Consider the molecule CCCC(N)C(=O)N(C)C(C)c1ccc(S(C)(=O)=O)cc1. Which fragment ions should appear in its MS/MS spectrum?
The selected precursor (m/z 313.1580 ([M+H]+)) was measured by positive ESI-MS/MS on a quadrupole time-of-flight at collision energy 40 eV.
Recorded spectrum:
{72.0815, 38},{77.0394, 7}
{91.0550, 6},{93.0706, 9}
{103.0547, 10},{104.0623, 6}
{121.0652, 100},{131.1190, 2}
{183.0480, 22}
Collision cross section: 179.6
